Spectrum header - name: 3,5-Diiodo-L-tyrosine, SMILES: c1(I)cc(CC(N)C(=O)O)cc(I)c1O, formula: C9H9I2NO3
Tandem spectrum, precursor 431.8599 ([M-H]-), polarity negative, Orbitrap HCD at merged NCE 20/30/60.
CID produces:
- tall: 126.904
- medium: 259.957 431.859
- short: 244.946 370.842
